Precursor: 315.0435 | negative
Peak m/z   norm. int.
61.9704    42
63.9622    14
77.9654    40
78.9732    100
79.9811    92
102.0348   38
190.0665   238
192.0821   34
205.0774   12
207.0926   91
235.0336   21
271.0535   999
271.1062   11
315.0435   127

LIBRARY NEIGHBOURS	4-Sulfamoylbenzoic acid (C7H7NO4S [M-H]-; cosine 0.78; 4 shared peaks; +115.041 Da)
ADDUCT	[M-H]-
FORMULA	C15H12N2O4S
PRECURSOR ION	C15H11N2O4S-
FRAGMENTS	271.0535 C14H11N2O2S-; 207.0926 C14H11N2-; 190.0665 C14H8N-; 102.0348 C7H4N-; 61.9704 NOS-
NEUTRAL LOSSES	CO2 (carbon dioxide) to 271.0535
RDBE	11
SMILES	CN(C1=NS(=O)(=O)c2ccccc21)c1ccccc1C(=O)O
INSTRUMENT	Orbitrap ID-X
COLLISION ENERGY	stepped or merged NCE 15/20/60
